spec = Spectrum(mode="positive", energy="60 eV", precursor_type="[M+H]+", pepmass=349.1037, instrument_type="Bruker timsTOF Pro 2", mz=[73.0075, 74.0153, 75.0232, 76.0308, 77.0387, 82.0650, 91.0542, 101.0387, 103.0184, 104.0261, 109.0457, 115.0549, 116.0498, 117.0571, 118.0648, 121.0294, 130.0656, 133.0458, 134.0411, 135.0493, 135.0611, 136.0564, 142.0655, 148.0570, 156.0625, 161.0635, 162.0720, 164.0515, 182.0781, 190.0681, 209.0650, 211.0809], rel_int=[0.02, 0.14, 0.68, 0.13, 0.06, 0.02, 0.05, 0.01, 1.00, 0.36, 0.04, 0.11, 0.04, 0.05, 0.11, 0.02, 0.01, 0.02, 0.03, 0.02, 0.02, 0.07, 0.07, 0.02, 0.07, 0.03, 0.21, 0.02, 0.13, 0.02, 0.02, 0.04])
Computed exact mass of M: 348.0955. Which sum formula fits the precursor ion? C14H19F2N2O4S+. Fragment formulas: 182.0781 C10H10F2N+, 104.0261 C7H4O+, 76.0308 C6H4+, 75.0232 C6H3+, 74.0153 C6H2+. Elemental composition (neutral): C14H18F2N2O4S. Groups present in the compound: amide, alcohol, sulfonamide, benzene ring, pyrrolidine. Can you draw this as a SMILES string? CC(O)CNS(=O)(=O)c1ccc(C(=O)N2CC(F)C(F)C2)cc1.
